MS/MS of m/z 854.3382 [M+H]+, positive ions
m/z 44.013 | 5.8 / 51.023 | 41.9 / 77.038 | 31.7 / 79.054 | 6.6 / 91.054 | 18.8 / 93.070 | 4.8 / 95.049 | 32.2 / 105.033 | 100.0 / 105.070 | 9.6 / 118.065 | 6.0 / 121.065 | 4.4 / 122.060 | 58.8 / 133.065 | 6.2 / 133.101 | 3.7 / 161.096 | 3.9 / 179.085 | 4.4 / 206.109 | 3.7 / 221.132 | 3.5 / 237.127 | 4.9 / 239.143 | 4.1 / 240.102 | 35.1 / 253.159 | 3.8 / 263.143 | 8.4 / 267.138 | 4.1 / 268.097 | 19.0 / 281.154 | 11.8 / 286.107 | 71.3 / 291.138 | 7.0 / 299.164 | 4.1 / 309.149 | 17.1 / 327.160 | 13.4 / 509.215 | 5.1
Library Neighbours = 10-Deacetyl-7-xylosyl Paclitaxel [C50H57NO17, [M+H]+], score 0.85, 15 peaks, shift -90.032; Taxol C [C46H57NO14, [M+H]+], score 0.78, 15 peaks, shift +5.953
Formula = C47H51NO14
Diagnostic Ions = 105.033 = benzoyl; 91.054 = benzyl/tropylium; 77.038 = phenyl
Smiles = CC(=O)OC1C(=O)C2(C)C(O)CC3OCC3(OC(C)=O)C2C(OC(=O)c2ccccc2)C2(O)CC(OC(=O)C(O)C(NC(=O)c3ccccc3)c3ccccc3)C(C)=C1C2(C)C
Reported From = Taxus cuspidata, Taxus baccata, Taxus brevifolia, Taxus wallichiana and others
Instrument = Orbitrap ID-X, MSn scans merged into one pseudo-MS2
Collision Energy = stepped or merged NCE 15/20/40/60
